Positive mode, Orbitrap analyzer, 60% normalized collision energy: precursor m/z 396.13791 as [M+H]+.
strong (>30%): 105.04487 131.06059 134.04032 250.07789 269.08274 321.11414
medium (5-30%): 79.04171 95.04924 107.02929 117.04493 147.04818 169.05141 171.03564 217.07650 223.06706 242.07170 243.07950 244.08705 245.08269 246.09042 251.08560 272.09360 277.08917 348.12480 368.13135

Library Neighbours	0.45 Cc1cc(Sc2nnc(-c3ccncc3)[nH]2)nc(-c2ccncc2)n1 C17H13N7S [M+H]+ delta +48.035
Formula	C22H14FN7
Fragments	250.07789 C15H9FN3+; 243.07950 C11H8FN6+; 217.07650 C15H9N2+; 171.03564 C10H4FN2+
Smiles	c1(-c2ncc(-c3nnnn3-c3ccccc3)c(-c3ccccc3F)n2)cccnc1
